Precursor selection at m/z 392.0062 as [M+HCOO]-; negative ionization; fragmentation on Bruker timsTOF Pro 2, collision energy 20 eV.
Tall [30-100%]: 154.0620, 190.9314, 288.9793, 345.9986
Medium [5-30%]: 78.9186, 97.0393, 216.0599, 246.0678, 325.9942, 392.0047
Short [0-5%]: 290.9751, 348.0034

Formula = C12H12BrF2N3O2
Groups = amide, urea, benzene ring, aryl fluoride, aryl bromide
Name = 1-[1-(3-bromo-2,5-difluorobenzoyl)azetidin-3-yl]-3-methylurea
Smiles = CNC(=O)NC1CN(C(=O)c2cc(F)cc(Br)c2F)C1
